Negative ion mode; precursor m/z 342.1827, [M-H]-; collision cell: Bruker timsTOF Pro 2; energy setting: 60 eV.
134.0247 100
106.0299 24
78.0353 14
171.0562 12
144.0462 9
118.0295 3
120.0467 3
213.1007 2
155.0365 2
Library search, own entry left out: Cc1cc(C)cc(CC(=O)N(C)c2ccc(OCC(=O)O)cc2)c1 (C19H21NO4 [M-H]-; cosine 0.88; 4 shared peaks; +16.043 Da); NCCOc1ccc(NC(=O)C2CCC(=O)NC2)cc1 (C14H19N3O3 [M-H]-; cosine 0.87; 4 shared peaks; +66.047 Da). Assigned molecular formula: C19H25N3O3. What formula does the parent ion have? C19H24N3O3-. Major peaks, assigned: 134.0247 C7H4NO2-, 106.0299 C6H4NO-, 78.0353 C5H4N-. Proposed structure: CC(C)c1cc(C(=O)Nc2ccc(OCC3CCOC3)cc2)n(C)n1.
